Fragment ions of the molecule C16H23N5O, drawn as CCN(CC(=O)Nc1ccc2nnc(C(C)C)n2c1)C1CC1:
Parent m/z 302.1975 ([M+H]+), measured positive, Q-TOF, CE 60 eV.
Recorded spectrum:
70.0661,18 C4H8N+; 78.0348,4 C5H4N+; 79.0298,12 C4H3N2+; 81.0454,10 C4H5N2+; 83.0735,6 C5H9N+; 84.0818,6 C5H10N+; 93.0456,17 C5H5N2+; 98.0971,100 C6H12N+; 105.0455,4 C6H5N2+; 106.0407,39; 107.0245,36; 108.0570,16; 120.0560,8 C6H6N3+; 134.0355,32; 173.0825,11 C9H9N4+
